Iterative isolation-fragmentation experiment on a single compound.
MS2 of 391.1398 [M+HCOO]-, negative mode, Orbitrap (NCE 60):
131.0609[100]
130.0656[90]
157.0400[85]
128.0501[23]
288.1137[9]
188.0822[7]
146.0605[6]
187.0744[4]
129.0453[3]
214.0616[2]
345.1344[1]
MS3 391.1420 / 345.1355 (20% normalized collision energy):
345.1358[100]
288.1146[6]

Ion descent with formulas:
C21H19N4O4-, minus CH2O2 gives C20H17N4O2-
Q: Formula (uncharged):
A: C20H18N4O2
Q: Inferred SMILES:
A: CNC(=O)c1cc2cc(NC(=O)Cc3c[nH]c4ccccc34)ccc2[nH]1
